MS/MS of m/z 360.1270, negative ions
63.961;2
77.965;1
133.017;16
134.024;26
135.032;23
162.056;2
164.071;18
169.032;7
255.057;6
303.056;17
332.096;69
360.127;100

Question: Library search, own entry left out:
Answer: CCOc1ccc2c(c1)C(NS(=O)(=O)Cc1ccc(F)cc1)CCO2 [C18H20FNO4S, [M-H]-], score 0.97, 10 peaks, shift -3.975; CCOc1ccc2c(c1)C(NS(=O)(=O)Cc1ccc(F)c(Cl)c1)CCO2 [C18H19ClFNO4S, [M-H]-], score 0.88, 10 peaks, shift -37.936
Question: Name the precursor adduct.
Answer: [M-H]-
Question: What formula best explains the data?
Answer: C19H23NO4S
Question: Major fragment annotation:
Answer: 332.096 C17H18NO4S-, 303.056 C15H13NO4S-, 255.057 C11H13NO4S-, 169.032 C8H9O2S-, 164.071 C9H10NO2-
Question: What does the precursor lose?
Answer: C2H4 (ethylene) to 332.096
Question: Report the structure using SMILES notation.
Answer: CCOc1ccc2c(c1)C(NS(=O)(=O)Cc1cccc(C)c1)CCO2
Question: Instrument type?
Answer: Bruker timsTOF Pro 2
Question: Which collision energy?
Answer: stepped 20/40/60 eV
Question: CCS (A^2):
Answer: 185.1
